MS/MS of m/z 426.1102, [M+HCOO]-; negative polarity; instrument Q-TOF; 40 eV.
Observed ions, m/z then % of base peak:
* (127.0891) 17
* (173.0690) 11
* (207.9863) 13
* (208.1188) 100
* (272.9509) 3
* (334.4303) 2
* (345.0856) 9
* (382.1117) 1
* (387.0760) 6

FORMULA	C17H21Cl2N5O
SMILES	O=C(NCc1cn(CCc2cc(Cl)ccc2Cl)nn1)C1CCNCC1
